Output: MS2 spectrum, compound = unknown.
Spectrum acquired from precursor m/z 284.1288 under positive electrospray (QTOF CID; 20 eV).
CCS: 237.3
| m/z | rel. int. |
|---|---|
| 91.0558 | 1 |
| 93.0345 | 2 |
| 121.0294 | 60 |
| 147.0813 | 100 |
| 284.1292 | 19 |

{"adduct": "[M+H]+", "formula": "C17H17NO3", "smiles": "c1(CCNC(=O)c2cccc(O)c2)ccc2c(c1)CCO2"}
